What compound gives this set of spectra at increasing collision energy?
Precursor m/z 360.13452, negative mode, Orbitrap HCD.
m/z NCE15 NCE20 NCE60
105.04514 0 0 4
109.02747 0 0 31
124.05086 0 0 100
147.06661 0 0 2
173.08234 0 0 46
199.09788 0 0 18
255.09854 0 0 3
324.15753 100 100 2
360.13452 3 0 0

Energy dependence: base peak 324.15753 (C16H18N7O-) at low CE -> 124.05086 (C5H6N3O-) at high CE.
Q: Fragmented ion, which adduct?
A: [M+Cl]-
Q: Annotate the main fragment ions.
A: 324.15753 C16H18N7O-; 199.09788 C11H11N4-; 173.08234 C9H9N4-; 124.05086 C5H6N3O-
Q: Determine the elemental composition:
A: C16H19N7O
Q: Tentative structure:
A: COc1cc(N2CCN(c3ncnc4cc(C)[nH]c34)CC2)ncn1
